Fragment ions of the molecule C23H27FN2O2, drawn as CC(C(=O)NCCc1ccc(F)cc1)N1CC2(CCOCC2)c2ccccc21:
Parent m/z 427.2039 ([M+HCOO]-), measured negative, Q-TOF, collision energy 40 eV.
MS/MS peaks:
peak_mz,I(rel),label
109.045,0.098,C7H6F-
170.097,0.051,C12H12N-
188.108,0.463,C12H14NO-
192.079,0.035,
192.084,0.145,C11H11FNO-
259.145,0.175,C15H19N2O2-
381.200,1.000,C23H26FN2O2-
Collision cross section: 200.6
